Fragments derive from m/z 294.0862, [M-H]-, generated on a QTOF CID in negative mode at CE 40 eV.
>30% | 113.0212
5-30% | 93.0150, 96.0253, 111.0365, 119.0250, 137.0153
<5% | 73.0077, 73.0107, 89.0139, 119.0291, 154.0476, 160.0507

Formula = C14H12F3N3O
Rdbe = 9
Groups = urea; benzene ring; pyridine; aryl fluoride
Smiles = CN(Cc1ccc(F)c(F)c1)C(=O)Nc1ccncc1F
